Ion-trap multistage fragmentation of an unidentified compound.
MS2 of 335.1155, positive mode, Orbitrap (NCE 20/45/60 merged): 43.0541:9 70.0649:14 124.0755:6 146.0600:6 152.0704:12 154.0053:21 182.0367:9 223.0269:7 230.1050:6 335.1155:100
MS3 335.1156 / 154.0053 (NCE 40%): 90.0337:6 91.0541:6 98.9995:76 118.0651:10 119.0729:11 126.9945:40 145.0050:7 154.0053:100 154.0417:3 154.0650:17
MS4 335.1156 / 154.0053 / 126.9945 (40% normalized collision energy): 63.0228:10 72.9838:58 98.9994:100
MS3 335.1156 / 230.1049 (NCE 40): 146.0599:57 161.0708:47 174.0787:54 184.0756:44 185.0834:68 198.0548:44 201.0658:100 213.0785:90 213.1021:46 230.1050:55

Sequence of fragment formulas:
C17H20ClN2O3+, minus C10H15NO2 gives C7H5ClNO+, minus CHN gives C6H4ClO+
C17H20ClN2O3+, minus C4H6ClO gives C13H14N2O2+
{"adduct": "[M+H]+", "formula": "C17H19ClN2O3", "smiles": "c1ccc(Cl)c2c1N(C(=O)c1oc(C(C)C)nc1C)CC(C)O2", "name": "8-chloro-2-methyl-4-[4-methyl-2-(propan-2-yl)-1,3-oxazole-5-carbonyl]-3,4-dihydro-2H-1,4-benzoxazine"}
